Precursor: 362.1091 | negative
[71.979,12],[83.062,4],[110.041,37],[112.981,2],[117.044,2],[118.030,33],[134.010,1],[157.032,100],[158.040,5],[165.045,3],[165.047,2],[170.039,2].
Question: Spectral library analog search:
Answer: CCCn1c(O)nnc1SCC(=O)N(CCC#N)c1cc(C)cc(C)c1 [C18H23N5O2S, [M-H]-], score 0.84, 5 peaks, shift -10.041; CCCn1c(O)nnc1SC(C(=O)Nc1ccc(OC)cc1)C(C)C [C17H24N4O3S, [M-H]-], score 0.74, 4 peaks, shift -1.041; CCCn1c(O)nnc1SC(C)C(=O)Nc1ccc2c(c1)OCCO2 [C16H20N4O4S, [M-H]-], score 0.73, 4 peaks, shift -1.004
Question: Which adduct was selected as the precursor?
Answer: [M-H]-
Question: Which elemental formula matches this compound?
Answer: C16H18FN5O2S
Question: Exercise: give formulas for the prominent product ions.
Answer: 118.030 C7H4NO-, 110.041 C6H5FN-, 83.062 C4H7N2-
Question: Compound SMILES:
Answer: CCCn1c(O)nnc1SCC(=O)N(CCC#N)c1ccccc1F
Question: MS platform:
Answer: Bruker timsTOF Pro 2
Question: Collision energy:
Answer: 60 eV
Question: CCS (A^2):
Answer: 178.2
